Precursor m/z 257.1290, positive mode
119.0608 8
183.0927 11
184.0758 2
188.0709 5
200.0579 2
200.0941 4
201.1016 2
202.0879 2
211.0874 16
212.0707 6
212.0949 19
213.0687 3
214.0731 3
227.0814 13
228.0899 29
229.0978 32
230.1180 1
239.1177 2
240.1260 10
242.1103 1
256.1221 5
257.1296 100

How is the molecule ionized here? [M+H]+. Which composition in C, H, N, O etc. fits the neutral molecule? C15H16N2O2. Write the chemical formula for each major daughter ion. 229.0978 C13H13N2O2+; 228.0899 C13H12N2O2+; 212.0949 C13H12N2O+. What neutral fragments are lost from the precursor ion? C2H4 (ethylene) to 229.0978. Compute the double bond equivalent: 9. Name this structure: 2-ethoxy-4-[2-(pyrazin-2-yl)prop-1-en-1-yl]phenol. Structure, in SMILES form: CCOc1cc(C=C(C)c2cnccn2)ccc1O. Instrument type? Bruker timsTOF Pro 2. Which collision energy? 20 eV. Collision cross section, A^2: 169.8.
